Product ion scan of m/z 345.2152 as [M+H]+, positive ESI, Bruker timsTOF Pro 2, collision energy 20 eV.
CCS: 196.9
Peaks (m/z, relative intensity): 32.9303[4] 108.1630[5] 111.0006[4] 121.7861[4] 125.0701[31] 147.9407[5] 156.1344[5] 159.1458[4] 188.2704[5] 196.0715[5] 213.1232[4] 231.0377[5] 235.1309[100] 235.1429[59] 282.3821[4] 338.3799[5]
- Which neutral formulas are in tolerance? C16H24N8O (+1.8 ppm), C15H28F4N2O2 (-2.2 ppm), C21H26F2N2 (+4.4 ppm), C12H30ClFN6O2 (-6.8 ppm), C17H29FN2O4 (-9.3 ppm); 26 CHNOPSFCl formulas within 10 ppm
- Formula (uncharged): C16H24N8O
- Give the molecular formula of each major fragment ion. 125.0701 C6H9N2O+
- The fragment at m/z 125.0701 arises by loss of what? C10H16N6
- Compound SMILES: Cc1nn(C)c(C)c1C1C(NCc2nnnn2C2CC2)CC(=O)N1C
